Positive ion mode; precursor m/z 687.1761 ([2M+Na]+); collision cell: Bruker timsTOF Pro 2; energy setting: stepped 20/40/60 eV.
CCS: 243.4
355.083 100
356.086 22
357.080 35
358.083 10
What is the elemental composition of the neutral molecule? C17H17ClN2O3
